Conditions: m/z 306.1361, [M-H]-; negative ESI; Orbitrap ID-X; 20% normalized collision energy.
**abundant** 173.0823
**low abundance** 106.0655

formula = C17H17N5O
smiles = Cc1ccc(NC(=O)Nc2cccn3nc(C4CC4)nc23)cc1
name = 3-{2-CYCLOPROPYL-[1,2,4]TRIAZOLO[1,5-A]PYRIDIN-8-YL}-1-(4-METHYLPHENYL)UREA
